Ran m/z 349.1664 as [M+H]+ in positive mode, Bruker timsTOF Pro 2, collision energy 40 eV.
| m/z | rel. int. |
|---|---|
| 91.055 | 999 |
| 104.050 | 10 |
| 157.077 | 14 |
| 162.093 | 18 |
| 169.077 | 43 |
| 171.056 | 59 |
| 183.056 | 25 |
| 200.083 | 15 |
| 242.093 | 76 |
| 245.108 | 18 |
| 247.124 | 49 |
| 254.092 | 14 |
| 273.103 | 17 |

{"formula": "C20H20N4O2", "smiles": "CN(Cc1ccccc1)C(=O)Cn1cc(C(N)=O)c(-c2ccccc2)n1"}
